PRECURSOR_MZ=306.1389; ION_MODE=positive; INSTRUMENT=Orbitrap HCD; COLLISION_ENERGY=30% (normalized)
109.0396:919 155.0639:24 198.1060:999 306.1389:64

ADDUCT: [M+H]+
FORMULA: C14H19N5OS
PRECURSOR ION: C14H20N5OS+
FRAGMENTS: 198.1060 C9H16N3S+; 109.0396 C5H5N2O+
GROUPS: amide, piperazine, pyrazole, thiazole
SMILES: Cc1nc(N2CCN(C(=O)c3cn[nH]c3C)CC2)sc1C
